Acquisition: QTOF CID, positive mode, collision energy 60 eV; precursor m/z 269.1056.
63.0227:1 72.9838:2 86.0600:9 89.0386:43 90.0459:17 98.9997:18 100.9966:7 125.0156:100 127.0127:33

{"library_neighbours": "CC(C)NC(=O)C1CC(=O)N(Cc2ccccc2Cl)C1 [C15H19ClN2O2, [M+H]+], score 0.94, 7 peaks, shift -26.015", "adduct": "[M+H]+", "neutral_mass": "268.0979", "formula": "C13H17ClN2O2", "precursor_ion": "C13H18ClN2O2+", "fragments": "125.0156 C7H6Cl+; 90.0459 C7H6+; 89.0386 C7H5+", "smiles": "CN(Cc1ccccc1Cl)C(=O)C1CNCCO1"}
